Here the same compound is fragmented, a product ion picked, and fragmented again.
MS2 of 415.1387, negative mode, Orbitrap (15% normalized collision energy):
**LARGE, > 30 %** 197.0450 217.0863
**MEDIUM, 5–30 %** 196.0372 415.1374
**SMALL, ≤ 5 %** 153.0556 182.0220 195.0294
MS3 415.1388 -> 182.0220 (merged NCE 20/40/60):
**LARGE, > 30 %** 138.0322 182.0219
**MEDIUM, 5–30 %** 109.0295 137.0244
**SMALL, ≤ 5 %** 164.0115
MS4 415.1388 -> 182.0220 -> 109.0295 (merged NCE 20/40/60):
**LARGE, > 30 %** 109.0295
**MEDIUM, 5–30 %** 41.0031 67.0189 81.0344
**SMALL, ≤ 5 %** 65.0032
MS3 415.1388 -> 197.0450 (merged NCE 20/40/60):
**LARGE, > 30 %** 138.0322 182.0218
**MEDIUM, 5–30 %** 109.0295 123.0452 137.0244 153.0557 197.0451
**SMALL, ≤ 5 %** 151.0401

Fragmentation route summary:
C22H23O8- -(C14H17O3)-> C8H6O5- -(C2HO3)-> C6H5O2-
C22H23O8- -(C13H14O3)-> C9H9O5-
In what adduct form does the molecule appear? [M-H]-
From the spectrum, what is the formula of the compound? C22H24O8
Chemotaxonomic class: Azaphilones
Any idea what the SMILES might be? CC=CC1=CC2=C(CO1)C(=O)C(C)(O)C(OC(=O)c1c(O)cc(OC)c(O)c1C)C2
